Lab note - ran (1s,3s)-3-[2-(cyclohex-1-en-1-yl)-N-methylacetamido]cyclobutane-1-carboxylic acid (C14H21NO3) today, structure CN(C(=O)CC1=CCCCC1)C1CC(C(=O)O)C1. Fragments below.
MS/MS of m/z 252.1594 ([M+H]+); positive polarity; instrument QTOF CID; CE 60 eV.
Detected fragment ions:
> 30 %: m/z 110.0609	95.0857	93.0693	84.0817	81.0702	79.0542	77.0392
5–30 %: m/z 112.0763	105.0700	103.0550	99.0445	91.0539	82.0641	81.0333	80.0627	71.0494
CCS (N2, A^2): 163.1
